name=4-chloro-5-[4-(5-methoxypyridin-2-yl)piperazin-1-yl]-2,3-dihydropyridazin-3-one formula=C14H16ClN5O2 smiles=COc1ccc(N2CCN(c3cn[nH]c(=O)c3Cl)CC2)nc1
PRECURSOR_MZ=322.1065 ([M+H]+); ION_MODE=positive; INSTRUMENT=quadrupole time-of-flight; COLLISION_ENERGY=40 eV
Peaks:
m/z 108.0449 (211)
m/z 108.0683 (80)
m/z 119.0606 (35)
m/z 125.0709 (57)
m/z 134.0477 (32)
m/z 134.0840 (119)
m/z 135.0556 (50)
m/z 136.0509 (63)
m/z 136.0635 (424)
m/z 143.0132 (36)
m/z 144.0078 (44)
m/z 149.0712 (174)
m/z 151.0870 (1000)
m/z 162.0778 (476)
m/z 172.0276 (371)
m/z 175.0870 (82)
m/z 177.1027 (456)
m/z 286.1299 (38)
CCS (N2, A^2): 177.1
